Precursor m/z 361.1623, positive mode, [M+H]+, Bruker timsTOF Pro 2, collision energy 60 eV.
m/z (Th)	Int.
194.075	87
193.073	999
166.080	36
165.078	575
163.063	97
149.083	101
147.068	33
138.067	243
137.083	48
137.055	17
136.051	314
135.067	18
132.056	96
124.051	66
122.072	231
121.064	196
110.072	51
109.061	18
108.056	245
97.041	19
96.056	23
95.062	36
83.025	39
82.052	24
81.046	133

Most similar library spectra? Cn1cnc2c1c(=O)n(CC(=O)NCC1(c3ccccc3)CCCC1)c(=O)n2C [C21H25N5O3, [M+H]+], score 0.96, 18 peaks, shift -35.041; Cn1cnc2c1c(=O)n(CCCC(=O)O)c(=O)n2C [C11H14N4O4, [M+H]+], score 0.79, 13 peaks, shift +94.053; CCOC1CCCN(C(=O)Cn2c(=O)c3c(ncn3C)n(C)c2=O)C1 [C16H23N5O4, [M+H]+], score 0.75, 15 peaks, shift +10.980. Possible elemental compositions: C16H20N6O4 (+1.2 ppm), C17H21FN6S (+4.9 ppm), C16H31ClF2S2 (+7.3 ppm), C12H24N8OS2 (+9.9 ppm); 81 CHNOPSFCl formulas within 10 ppm. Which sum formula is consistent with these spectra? C16H20N6O4. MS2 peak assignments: 193.073 C8H9N4O2+; 165.078 C7H9N4O+; 163.063 C7H7N4O+; 149.083 C7H9N4+; 81.046 C4H5N2+. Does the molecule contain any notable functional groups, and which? amide, lactam, imidazole, pyrimidine. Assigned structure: C1(NC(=O)Cn2c(=O)c3c(ncn3C)n(C)c2=O)CCN(C2CC2)C1=O.
